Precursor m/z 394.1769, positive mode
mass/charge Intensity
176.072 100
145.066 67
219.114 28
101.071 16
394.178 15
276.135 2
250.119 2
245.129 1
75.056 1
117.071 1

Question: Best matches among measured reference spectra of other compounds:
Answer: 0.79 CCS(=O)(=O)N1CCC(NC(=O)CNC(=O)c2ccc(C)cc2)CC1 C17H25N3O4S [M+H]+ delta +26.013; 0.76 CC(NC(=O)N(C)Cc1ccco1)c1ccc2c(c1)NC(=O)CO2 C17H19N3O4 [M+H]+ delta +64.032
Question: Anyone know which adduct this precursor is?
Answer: [M+H]+
Question: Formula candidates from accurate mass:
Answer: C22H23N3O4 (+2.0 ppm), C12H29F2N5O3S2 (+4.2 ppm), C17H32ClN3OS2 (+5.3 ppm); 100 CHNOPSFCl formulas within 10 ppm
Question: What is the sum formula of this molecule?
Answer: C22H23N3O4
Question: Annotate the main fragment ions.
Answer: 219.114 C12H15N2O2+, 176.072 C10H10NO2+, 145.066 C10H9O+, 101.071 C4H9N2O+
Question: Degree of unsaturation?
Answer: 13
Question: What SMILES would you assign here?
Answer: CC(NC(=O)N(C)C(C)c1cc2ccccc2o1)c1ccc2c(c1)NC(=O)CO2
Question: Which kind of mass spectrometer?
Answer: Bruker timsTOF Pro 2
Question: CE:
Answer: 20 eV
Question: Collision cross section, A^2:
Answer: 193.2
